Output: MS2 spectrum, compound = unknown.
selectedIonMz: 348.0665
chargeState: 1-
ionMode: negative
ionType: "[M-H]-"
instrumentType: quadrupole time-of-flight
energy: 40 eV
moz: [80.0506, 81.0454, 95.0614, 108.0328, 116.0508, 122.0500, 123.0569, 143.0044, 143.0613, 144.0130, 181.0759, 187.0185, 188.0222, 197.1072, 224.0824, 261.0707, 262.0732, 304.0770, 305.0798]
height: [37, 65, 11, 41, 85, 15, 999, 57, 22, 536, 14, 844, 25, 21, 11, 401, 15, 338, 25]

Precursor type [M-H]-; M(neutral) = 348.0665 + 1.0073 = 349.0738 Da.
Of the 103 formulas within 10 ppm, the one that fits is C15H15N3O5S (+1.5 ppm, RDBE 10).
Annotated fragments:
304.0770 C14H14N3O3S-, loss of carbon dioxide (CO2)
261.0707 C13H13N2O2S-, loss of C2HNO3
187.0185 C6H7N2O3S-, loss of C9H7NO2
144.0130 C5H6NO2S-, loss of C10H8N2O3
123.0569 C6H7N2O-, loss of C9H7NO4S
116.0508 C8H6N-, loss of C7H8N2O5S
81.0454 C4H5N2-, loss of C11H9NO5S
Substructures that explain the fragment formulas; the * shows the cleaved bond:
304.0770 *C1CN(S(=O)(=O)c2cc(C(N)=O)n(C)c2)c2ccccc21
261.0707 *c1cc(S(=O)(=O)N2CC(*)c3ccccc32)cn1C
187.0185 *S(=O)(=O)c1cc(C(N)=O)n(C)c1
144.0130 *c1cc(S(*)(=O)=O)cn1C
Candidate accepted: Cn1cc(S(=O)(=O)N2CC(C(=O)O)c3ccccc32)cc1C(N)=O, C15H15N3O5S.
Why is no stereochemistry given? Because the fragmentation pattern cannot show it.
